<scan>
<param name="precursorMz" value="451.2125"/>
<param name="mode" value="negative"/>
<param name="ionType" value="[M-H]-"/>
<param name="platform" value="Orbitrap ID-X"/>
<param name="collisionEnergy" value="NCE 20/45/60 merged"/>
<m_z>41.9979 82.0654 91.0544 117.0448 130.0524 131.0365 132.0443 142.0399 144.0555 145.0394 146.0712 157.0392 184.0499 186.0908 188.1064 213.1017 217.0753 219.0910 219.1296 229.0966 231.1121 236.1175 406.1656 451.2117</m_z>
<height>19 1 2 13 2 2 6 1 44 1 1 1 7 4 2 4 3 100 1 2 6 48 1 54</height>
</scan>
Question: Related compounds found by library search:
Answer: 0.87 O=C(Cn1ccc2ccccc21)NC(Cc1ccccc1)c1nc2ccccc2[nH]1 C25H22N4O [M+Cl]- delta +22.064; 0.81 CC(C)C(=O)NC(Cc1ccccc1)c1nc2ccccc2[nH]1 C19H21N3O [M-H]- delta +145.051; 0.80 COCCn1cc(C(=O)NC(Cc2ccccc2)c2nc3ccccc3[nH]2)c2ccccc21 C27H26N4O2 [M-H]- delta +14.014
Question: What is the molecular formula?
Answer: C28H28N4O2
Question: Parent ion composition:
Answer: C28H27N4O2-
Question: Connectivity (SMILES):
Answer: C(c1ccccc1)C(NC(=O)C(C(C)C)N1Cc2ccccc2C1=O)c1nc2ccccc2[nH]1
